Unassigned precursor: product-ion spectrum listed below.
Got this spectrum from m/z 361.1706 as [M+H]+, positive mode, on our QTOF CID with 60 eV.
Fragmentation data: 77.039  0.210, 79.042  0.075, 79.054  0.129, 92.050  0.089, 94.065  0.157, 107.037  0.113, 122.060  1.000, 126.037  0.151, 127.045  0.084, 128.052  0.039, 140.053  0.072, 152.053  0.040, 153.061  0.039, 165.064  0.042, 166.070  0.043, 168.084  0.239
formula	C18H24N4O2S
smiles	CCc1csc(C2CCCN(C(=O)NCc3cccc(OC)n3)C2)n1
